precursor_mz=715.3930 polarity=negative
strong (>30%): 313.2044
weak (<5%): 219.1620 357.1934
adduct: [2M-H]-
neutral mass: 358.2005
formula: C19H26N4O3
fragments: 313.2044 C18H25N4O-
groups: carboxylic acid, amide, pyrrolidine
smiles: CC(C)c1n[nH]c(C2CN(C(=O)C3(C(=O)O)CC=CC3)CC2C2CC2)n1
instrument: Bruker timsTOF Pro 2
collision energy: 40 eV
ccs: 267.7
